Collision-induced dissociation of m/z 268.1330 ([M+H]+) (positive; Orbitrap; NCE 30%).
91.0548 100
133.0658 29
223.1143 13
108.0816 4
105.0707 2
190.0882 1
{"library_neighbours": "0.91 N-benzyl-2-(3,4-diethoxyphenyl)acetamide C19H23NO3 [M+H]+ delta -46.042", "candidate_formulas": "C17H17NO2 (-0.8 ppm), C8H19FN5O2P (-1.2 ppm), C12H20F3NS (-4.2 ppm), C11H23Cl2N3 (-4.4 ppm); 10 CHNOPSFCl formulas within 5 ppm", "formula": "C17H17NO2", "smiles": "O=C(NCc1ccccc1)C1CCOc2ccccc21"}
